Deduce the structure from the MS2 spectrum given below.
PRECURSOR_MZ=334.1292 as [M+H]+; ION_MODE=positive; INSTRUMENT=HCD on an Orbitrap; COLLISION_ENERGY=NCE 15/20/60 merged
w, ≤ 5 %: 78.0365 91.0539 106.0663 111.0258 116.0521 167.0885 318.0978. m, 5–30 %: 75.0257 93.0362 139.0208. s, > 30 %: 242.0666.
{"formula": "C17H23NO2SSi", "smiles": "Cc1ccc(S(=O)(=O)NC[Si](C)(C)Cc2ccccc2)cc1"}
